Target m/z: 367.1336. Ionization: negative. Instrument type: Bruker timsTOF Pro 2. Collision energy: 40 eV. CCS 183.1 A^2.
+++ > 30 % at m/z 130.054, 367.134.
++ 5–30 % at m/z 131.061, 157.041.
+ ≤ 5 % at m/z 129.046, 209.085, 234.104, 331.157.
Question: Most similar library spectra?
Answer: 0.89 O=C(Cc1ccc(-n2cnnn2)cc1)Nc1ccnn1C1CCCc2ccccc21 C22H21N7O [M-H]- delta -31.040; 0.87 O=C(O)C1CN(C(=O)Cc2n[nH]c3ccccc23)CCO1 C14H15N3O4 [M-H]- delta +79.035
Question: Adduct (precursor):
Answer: [M-H]-
Question: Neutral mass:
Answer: 368.1404
Question: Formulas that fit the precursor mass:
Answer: C15H18F2N6O3 (+0.1 ppm), C17H30ClFOS2 (-0.5 ppm), C20H21ClN4O (+1.3 ppm), C17H24F4O2S (-6.6 ppm); 100 CHNOPSFCl formulas within 10 ppm
Question: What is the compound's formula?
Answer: C20H21ClN4O
Question: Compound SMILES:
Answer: O=C(Cc1ccc2cn[nH]c2c1)N1CCCN(c2ccccc2Cl)CC1
